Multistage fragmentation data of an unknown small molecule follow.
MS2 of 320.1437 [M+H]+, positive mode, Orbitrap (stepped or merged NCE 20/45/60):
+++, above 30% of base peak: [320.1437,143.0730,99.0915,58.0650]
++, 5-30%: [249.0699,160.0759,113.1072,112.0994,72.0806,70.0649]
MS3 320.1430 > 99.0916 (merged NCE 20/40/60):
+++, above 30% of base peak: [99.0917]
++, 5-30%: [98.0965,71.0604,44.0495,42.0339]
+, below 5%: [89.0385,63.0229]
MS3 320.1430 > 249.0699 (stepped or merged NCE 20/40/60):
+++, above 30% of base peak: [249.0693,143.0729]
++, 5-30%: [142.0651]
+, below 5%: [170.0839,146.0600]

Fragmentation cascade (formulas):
C16H22N3O2S+ -(C11H11NO2S)-> C5H11N2+
C16H22N3O2S+ -(C4H9N)-> C12H13N2O2S+
Composition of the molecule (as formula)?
C16H21N3O2S
Chemical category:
Isoquinolines and derivatives
Best-matching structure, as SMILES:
Cc1cncc2cccc(S(=O)(=O)N3CCCNCC3C)c12
